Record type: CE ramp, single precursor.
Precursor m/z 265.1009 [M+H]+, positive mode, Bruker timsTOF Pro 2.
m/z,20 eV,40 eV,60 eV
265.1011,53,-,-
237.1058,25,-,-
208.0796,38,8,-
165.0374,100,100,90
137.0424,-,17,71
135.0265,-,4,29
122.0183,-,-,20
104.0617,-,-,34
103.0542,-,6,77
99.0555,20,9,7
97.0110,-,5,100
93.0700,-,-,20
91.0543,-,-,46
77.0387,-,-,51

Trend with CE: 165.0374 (C9H9OS+) dominant early, 97.0110 (C5H5S+) dominant late.
Fragments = 237.1058 C12H17N2OS+, 208.0796 C11H14NOS+, 165.0374 C9H9OS+, 137.0424 C8H9S+, 135.0265 C8H7S+, 122.0183 C7H6S+, 99.0555 C4H7N2O+, 97.0110 C5H5S+
Formula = C13H16N2O2S
Smiles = O=C1CN(C(=O)c2csc3c2CCCC3)CCN1
Name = 4-(4,5,6,7-tetrahydro-1-benzothiophene-3-carbonyl)piperazin-2-one
